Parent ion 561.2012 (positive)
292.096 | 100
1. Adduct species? [2M+Na]+
2. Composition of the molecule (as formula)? C13H16FNO4
3. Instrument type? Bruker timsTOF Pro 2
4. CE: stepped 20/40/60 eV
5. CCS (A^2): 226.4
